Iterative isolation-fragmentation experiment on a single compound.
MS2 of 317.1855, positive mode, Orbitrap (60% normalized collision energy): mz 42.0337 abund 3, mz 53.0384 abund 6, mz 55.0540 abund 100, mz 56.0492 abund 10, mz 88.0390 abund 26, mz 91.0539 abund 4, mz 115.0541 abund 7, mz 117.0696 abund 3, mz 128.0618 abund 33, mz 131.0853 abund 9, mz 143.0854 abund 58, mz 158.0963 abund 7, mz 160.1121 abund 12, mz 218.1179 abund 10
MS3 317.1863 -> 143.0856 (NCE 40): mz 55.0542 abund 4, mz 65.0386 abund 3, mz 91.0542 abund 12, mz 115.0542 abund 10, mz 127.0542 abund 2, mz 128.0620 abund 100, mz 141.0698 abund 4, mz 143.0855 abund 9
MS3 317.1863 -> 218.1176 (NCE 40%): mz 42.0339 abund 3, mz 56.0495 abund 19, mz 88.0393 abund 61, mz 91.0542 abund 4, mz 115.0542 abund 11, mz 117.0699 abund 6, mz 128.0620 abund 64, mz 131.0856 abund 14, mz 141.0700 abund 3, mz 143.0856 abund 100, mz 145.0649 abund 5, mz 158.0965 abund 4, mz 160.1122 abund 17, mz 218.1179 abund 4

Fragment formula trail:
C18H25N2O3+ -(C7H14N2O3)-> C11H11+
C18H25N2O3+ -(C5H9NO)-> C13H16NO2+
adduct: [M+H]+
formula: C18H24N2O3
smiles: NC(=O)C1(c2ccccc2)CCN(C(=O)COCC2CC2)CC1
